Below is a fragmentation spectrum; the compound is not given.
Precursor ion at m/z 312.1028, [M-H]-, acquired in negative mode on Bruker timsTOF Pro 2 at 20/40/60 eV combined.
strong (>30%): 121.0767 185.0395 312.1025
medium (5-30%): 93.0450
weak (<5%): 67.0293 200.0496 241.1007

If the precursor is [M-H]-, then M = 312.1028 + 1.0073 = 313.1101 Da.
Formula: C13H19N3O4S, +1.4 ppm, RDBE 6 (one of 46 candidates at 10 ppm).
Going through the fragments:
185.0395 C7H9N2O2S-, loss of C6H9NO2
121.0767 C7H9N2-, loss of C6H9NO4S
93.0450 C5H5N2-, loss of C8H13NO4S
Fragment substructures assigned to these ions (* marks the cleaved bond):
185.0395 *S(=O)(=O)c1cnn(C2CCC2)c1
121.0767 *c1cnn(C2CCC2)c1
Structure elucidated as CC1(C(=O)O)CCCN1S(=O)(=O)c1cnn(C2CCC2)c1; its formula is C13H19N3O4S.
